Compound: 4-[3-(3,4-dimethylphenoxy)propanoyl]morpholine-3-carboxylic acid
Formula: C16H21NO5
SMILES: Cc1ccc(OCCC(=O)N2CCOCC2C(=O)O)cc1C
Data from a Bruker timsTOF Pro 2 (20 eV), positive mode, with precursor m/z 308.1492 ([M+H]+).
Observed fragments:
30-100%: 177.092 [C11H13O2+]; 132.066 [C5H10NO3+]
5-30%: 86.060 [C4H8NO+]; 186.077 [C8H12NO4+]; 135.081 [C9H11O+]; 308.150 [C16H22NO5+]; 262.143 [C15H20NO3+]
0-5%: 123.081 [C8H11O+]; 290.139 [C16H20NO4+]; 130.050 [C5H8NO3+]
Collision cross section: 176.7
